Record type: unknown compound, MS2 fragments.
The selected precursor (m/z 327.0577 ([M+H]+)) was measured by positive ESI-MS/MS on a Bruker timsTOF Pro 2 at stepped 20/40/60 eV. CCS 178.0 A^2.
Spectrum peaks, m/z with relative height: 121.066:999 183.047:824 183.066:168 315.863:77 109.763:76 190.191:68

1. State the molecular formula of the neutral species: C14H15ClN2O3S
2. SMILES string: CC(NC(=O)c1cc(Cl)c[nH]1)c1ccc(S(C)(=O)=O)cc1
